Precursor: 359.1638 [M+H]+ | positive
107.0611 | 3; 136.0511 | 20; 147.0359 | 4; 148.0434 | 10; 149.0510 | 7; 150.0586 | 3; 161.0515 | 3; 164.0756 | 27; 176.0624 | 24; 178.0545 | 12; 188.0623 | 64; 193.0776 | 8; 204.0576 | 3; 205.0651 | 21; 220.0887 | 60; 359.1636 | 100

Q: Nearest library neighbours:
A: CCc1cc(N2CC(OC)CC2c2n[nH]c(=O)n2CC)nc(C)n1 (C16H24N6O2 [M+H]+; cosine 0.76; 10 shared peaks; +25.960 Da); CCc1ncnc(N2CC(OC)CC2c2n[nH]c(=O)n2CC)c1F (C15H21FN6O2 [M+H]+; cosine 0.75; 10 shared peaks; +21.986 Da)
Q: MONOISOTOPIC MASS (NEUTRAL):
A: 358.1554
Q: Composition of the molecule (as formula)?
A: C17H19FN6O2
Q: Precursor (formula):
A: C17H20FN6O2+
Q: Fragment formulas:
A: 220.0887 C11H11FN3O+; 188.0623 C10H7FN3+; 176.0624 C9H7FN3+; 149.0510 C8H6FN2+; 148.0434 C8H5FN2+; 147.0359 C8H4FN2+; 136.0511 C6H6N3O+
Q: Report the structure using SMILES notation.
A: CCn1c(C2CC(OC)CN2c2ncnc3ccc(F)cc23)n[nH]c1=O
Q: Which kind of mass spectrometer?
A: Bruker timsTOF Pro 2
Q: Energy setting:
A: 20/40/60 eV combined
Q: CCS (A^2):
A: 184.1
